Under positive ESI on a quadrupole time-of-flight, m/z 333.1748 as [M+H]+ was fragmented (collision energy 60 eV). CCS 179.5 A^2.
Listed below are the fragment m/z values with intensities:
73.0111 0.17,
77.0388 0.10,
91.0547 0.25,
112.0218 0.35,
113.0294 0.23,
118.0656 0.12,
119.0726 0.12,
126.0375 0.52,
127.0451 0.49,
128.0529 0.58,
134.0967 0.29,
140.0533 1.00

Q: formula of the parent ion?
C17H25N4OS+
m/z 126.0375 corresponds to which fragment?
C6H8NS+
So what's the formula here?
C17H24N4OS
Notes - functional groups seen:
aniline nitrogen; urea; benzene ring; thiazole
Compound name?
1-{[3-(dimethylamino)phenyl]methyl}-3-[2-(4-methyl-1,3-thiazol-2-yl)propyl]urea
Structure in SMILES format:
Cc1csc(C(C)CNC(=O)NCc2cccc(N(C)C)c2)n1
